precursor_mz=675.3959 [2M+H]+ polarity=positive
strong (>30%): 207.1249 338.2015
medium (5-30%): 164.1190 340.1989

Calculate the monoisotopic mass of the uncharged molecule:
337.1936
Determine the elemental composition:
C16H27N5OS
Assigned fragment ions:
338.2015 C16H28N5OS+; 207.1249 C10H15N4O+; 164.1190 C9H14N3+
Report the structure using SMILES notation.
CC1CN(C(=O)NC(c2nnc3n2CCC3)C(C)C)CC(C)S1
Instrument:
Bruker timsTOF Pro 2
Collision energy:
stepped 20/40/60 eV
Collision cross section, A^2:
250.0
